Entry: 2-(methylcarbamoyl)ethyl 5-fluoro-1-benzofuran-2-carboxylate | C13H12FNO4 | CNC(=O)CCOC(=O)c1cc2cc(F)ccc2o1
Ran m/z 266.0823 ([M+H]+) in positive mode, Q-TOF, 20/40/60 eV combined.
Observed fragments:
# high
86.0604 107.0300 163.0197
